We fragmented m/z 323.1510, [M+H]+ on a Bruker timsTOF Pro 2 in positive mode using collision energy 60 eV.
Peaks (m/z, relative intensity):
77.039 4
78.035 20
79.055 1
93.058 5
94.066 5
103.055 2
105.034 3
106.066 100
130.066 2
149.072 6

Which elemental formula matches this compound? C18H18N4O2
Enter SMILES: O=C(NCCc1ccccn1)NCc1cc(-c2ccccc2)on1
